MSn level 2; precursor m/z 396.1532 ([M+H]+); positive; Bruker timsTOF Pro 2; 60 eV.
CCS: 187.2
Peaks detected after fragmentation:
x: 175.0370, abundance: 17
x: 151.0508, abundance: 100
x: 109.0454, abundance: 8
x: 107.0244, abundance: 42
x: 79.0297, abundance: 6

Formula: C19H20F3N3O3
Smiles: O=C(NCC1(c2cccc(OC(F)(F)F)c2)CCC1)c1cn2c(n1)COCC2
